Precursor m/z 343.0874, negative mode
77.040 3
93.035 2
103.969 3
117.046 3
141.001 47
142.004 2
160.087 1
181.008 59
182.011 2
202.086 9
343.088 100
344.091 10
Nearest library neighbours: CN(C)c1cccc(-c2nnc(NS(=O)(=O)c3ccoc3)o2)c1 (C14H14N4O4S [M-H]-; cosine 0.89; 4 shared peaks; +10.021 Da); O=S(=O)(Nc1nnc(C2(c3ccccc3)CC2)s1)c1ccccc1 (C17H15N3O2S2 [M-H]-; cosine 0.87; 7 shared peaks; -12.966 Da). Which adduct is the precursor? [M-H]-. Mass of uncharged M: 344.0943. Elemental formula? C16H16N4O3S. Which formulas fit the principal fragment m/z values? 141.001 C6H5O2S-; 117.046 C7H5N2-; 77.040 C6H5-. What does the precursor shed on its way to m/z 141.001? C10H10N4O. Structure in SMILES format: c1(NS(=O)(=O)c2ccccc2)nnc(-c2cccc(N(C)C)c2)o1. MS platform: Bruker timsTOF Pro 2. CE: stepped 20/40/60 eV. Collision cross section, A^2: 185.1.
